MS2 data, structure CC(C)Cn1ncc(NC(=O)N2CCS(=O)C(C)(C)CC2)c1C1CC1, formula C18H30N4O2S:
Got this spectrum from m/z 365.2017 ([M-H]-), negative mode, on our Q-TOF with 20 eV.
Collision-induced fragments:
intense (>30%) at m/z 142.0700, 160.0803.
moderate (5-30%) at m/z 289.2046, 365.2028.
faint (<5%) at m/z 74.9905.
Ion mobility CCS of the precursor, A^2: 203.2
